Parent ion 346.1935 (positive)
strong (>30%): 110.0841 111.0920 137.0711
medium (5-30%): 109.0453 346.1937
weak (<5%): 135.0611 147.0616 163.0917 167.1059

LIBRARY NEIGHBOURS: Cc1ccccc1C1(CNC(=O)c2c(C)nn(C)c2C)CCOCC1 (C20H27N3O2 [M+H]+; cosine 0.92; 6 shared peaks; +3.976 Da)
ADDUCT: [M+H]+
NEUTRAL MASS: 345.1853
CANDIDATE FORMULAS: C17H29FNO3P (-2.0 ppm), C19H24FN3O2 (+2.8 ppm), C13H26F3N3O4 (-3.8 ppm), C14H22F3N7 (-7.7 ppm), C12H29FN3O5P (+9.7 ppm); 39 CHNOPSFCl formulas within 10 ppm
FORMULA: C19H24FN3O2
FRAGMENTS: 147.0616 C10H8F+; 137.0711 C7H9N2O+; 111.0920 C6H11N2+; 110.0841 C6H10N2+; 109.0453 C7H6F+
RDBE: 9
GROUPS: amide, benzene ring, pyrazole, aryl fluoride
SMILES: Cc1nn(C)c(C)c1C(=O)NCC1(c2ccc(F)cc2)CCOCC1
INSTRUMENT: Bruker timsTOF Pro 2
COLLISION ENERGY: 40 eV
CCS: 186.4
